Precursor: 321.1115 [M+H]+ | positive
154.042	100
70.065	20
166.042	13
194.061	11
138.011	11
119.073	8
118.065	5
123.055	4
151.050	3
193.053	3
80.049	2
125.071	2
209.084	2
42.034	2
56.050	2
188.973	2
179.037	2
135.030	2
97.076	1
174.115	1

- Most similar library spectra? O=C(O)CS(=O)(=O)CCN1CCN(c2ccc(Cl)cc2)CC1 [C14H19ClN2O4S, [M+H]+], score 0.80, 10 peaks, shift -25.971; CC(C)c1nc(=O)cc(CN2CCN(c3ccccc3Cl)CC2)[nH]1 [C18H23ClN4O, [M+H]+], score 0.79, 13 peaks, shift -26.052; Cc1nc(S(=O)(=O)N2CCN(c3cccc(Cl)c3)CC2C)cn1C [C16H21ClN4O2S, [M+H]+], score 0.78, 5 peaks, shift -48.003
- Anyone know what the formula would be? C15H17ClN4O2
- Elemental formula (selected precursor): C15H18ClN4O2+
- Write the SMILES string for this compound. c1(Cl)ccc(N2CCN(Cc3cc(=O)[nH]c(=O)[nH]3)CC2)cc1
- Which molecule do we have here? 6-{[4-(4-chlorophenyl)-1-piperazinyl]methyl}-2,4(1H,3H)-pyrimidinedione
- Instrument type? Orbitrap ID-X
- Collision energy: NCE 60
